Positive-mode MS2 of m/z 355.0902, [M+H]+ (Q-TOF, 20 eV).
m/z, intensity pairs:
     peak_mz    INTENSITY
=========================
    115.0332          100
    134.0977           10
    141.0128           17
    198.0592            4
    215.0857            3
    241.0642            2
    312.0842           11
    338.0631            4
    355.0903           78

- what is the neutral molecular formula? C14H18N4O3S2
- Annotated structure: Cc1cnc(NC(=O)NCc2ccc(S(=O)(=O)N(C)C)cc2)s1
